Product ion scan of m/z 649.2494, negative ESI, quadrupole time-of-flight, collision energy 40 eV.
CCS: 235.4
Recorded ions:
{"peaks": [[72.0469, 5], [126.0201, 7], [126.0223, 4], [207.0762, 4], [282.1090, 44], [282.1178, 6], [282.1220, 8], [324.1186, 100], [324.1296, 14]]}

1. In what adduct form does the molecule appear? [2M-H]-
2. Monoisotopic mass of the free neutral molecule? 325.1274
3. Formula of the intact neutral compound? C14H19N3O6
4. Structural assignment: CC(=O)N(CC(=O)O)CC1CN(C(=O)c2cc(C)no2)CCO1
